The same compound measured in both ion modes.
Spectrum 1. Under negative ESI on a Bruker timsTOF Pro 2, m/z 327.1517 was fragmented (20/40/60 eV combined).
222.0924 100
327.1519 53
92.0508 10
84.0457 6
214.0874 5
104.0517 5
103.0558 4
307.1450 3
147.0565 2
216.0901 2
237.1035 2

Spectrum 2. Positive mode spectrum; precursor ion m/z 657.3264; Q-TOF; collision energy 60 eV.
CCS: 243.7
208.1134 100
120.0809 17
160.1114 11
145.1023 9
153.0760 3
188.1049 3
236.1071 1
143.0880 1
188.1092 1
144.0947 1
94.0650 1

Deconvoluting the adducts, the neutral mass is 328.1590 from 327.1517 as [M-H]-, 328.1596 from 657.3264 as [2M+H]+.
Formula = C19H21FN2O2
Fragments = from the [2M+H]+ precursor, 208.1134 C12H15FNO+; 160.1114 C11H14N+; 120.0809 C8H10N+
Smiles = CC(C)(F)C(=O)NC(Cc1ccccc1)C(=O)Nc1ccccc1
